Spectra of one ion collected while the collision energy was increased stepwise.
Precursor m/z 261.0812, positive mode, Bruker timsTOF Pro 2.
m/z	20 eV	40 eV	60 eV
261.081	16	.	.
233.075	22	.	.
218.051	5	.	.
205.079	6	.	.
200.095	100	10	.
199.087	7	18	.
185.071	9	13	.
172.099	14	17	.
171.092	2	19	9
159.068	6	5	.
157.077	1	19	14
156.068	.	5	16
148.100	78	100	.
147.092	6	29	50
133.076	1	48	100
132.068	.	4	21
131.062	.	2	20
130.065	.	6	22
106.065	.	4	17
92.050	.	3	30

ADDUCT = [M+H]+
FRAGMENTS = 157.077 C10H9N2+, 156.068 C10H8N2+, 148.100 C9H12N2+, 147.092 C9H11N2+, 133.076 C8H9N2+, 132.068 C8H8N2+, 131.062 C8H7N2+, 130.065 C9H8N+
FORMULA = C12H12N4OS
SMILES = CN1CCN(C(=O)c2csnn2)c2ccccc21
